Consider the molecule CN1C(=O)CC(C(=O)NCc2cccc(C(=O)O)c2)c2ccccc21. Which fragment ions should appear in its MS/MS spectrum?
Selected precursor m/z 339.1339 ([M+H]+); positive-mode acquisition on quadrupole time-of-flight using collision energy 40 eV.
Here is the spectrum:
**big peaks (> 30 %)** 118.0660 [C8H8N+] 119.0511 [C8H7O+] 130.0660 [C9H8N+] 132.0816 [C9H10N+] 160.0764 [C10H10NO+]
**mid-size peaks (5–30 %)** 91.0551 [C7H7+] 117.0580 [C8H7N+] 135.0451 [C8H7O2+] 158.0610 [C10H8NO+] 248.1077 [C17H14NO+]
**small peaks (≤ 5 %)** 107.0502 [C7H7O+] 134.0615 [C8H8NO+] 142.0660 [C10H8N+] 144.0456 [C9H6NO+] 145.0528 [C9H7NO+] 146.0607 [C9H8NO+] 202.0746 [C11H10N2O2+] 250.1234 [C17H16NO+] 276.1020 [C18H14NO2+] 321.1248 [C19H17N2O3+]
Ion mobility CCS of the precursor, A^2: 172.2
